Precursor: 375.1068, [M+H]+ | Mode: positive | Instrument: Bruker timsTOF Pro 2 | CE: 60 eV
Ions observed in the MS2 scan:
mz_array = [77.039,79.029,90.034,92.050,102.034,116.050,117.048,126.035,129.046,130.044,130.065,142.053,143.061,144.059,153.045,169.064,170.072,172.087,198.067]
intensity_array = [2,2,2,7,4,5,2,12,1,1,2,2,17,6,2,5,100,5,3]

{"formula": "C18H13F3N4O2", "smiles": "n1cccnc1Nc1cccc(C(=O)Nc2ccc(OC(F)F)c(F)c2)c1"}
